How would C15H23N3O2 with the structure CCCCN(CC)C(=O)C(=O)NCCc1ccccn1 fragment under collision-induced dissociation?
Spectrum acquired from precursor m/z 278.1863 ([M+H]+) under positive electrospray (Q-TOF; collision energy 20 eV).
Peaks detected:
Large (> 30 %): 149.0714 [C8H9N2O+], 278.1870 [C15H24N3O2+]. Medium (5–30 %): 102.1283 [C6H16N+], 106.0657 [C7H8N+], 128.1075 [C7H14NO+].
